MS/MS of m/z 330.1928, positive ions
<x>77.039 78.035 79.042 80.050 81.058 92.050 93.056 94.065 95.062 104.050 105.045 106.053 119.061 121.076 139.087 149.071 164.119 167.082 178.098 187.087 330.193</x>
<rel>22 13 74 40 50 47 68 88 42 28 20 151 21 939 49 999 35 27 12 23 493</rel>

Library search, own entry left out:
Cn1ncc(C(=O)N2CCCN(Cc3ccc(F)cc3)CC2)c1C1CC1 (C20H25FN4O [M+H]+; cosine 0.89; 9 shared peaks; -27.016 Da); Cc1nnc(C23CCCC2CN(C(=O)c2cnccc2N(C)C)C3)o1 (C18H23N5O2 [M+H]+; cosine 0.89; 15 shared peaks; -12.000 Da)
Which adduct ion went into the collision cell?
[M+H]+
Predicted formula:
C17H23N5O2
Which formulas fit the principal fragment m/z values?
149.071 C8H9N2O+; 139.087 C7H11N2O+; 121.076 C7H9N2+; 106.053 C6H6N2+; 94.065 C6H8N+; 93.056 C6H7N+; 81.058 C5H7N+; 79.042 C5H5N+
Moieties:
amide, alcohol, pyridine, pyrrolidine, pyrazole
Suggested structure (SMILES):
CN(C)c1ccc(C(=O)N2CC(CO)C(c3cnn(C)c3)C2)nc1
MS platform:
Bruker timsTOF Pro 2
CE:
stepped 20/40/60 eV
CCS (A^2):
184.8
